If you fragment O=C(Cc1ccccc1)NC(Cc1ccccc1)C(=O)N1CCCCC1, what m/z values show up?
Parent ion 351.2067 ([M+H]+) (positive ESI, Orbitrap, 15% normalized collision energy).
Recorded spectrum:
[86.0960,999]  [120.0804,40]  [238.1221,157]  [266.1170,113]
